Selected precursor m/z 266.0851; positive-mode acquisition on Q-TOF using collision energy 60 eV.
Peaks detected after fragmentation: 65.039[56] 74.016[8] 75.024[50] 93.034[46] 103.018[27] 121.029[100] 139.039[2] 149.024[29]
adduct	[M+H]+
fragments	149.024 C8H5O3+; 121.029 C7H5O2+; 103.018 C7H3O+; 93.034 C6H5O+; 75.024 C6H3+; 74.016 C6H2+; 65.039 C5H5+
formula	C13H15NO3S
groups	carboxylic acid; amide; thioether; benzene ring
smiles	O=C(O)c1ccc(C(=O)N2CCCSCC2)cc1
name	4-(1,4-thiazepane-4-carbonyl)benzoic acid
